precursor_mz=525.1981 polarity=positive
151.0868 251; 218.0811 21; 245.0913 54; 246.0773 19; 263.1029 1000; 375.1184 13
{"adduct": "[2M+H]+", "formula": "C13H14N2O4", "precursor_ion": "C26H29N4O8+", "fragments": "263.1029 C13H15N2O4+; 245.0913 C13H13N2O3+; 151.0868 C8H11N2O+", "smiles": "NC(=O)Cc1ccc(NC(=O)C2(C(=O)O)CC2)cc1", "instrument": "Bruker timsTOF Pro 2", "collision_energy": "20 eV", "ccs": "227.3"}
